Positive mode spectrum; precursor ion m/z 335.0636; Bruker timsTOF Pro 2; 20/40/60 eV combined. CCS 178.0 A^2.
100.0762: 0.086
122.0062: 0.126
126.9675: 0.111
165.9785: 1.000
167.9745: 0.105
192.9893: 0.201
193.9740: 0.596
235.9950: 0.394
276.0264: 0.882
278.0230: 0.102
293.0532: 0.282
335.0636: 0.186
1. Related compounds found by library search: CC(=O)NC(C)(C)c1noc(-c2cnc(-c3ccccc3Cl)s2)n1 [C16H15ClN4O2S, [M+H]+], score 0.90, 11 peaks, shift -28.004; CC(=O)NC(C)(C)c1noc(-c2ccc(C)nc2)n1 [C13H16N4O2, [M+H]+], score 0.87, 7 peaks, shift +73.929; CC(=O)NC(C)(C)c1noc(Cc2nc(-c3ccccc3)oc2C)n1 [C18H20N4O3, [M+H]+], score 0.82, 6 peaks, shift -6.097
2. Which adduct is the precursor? [M+H]+
3. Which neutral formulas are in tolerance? C12H8F2N8S (+0.8 ppm), C14H14N4O2S2 (+1.5 ppm), C9H16ClFN2O8 (-4.8 ppm), C18H10N2O5 (-7.9 ppm); 110 CHNOPSFCl formulas within 10 ppm
4. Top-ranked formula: C14H14N4O2S2
5. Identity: N-(2-{5-[2-(thiophen-3-yl)-1,3-thiazol-5-yl]-1,2,4-oxadiazol-3-yl}propan-2-yl)acetamide
6. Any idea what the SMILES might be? CC(=O)NC(C)(C)c1noc(-c2cnc(-c3ccsc3)s2)n1
